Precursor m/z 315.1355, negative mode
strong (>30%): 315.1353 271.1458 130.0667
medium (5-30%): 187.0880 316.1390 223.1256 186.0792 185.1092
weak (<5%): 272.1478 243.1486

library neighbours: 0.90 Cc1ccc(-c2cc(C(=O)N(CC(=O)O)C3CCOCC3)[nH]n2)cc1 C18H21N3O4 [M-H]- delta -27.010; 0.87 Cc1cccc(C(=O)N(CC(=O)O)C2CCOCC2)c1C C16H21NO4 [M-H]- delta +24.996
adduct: [M-H]-
formula: C17H20N2O4
precursor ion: C17H19N2O4-
rdbe: 9
groups: carboxylic acid, amide, benzene ring, indole
smiles: Cn1ccc2c(C(=O)N(CC(=O)O)C3CCOCC3)cccc21
instrument: Bruker timsTOF Pro 2
collision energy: 20 eV
ccs: 182.4
